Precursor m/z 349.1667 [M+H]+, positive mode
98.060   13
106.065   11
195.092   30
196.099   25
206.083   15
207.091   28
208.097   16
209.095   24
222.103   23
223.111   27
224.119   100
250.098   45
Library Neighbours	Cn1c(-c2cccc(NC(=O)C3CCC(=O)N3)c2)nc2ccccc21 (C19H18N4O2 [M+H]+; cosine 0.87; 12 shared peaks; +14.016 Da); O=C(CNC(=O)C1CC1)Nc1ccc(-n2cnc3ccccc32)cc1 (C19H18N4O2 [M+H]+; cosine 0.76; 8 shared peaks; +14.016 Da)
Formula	C20H20N4O2
Precursor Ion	C20H21N4O2+
Smiles	Cn1c(-c2cccc(NC(=O)C3CCNC(=O)C3)c2)nc2ccccc21
Instrument	Bruker timsTOF Pro 2
Collision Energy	60 eV
Ccs	180.7
